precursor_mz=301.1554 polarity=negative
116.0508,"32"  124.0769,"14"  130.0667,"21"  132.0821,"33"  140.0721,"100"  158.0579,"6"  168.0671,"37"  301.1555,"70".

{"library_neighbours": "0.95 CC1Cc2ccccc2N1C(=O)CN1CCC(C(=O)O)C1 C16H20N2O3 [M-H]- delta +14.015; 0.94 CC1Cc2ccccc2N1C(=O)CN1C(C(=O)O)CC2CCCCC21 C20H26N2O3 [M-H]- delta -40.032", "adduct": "[M-H]-", "formula": "C17H22N2O3", "fragments": "168.0671 C8H10NO3-, 140.0721 C7H10NO2-, 132.0821 C9H10N-", "smiles": "c1ccc2c(c1)N(C(=O)CN1CCCC(C(=O)O)C1)C(C)C2", "instrument": "Bruker timsTOF Pro 2", "collision_energy": "stepped 20/40/60 eV", "ccs": "173.4"}
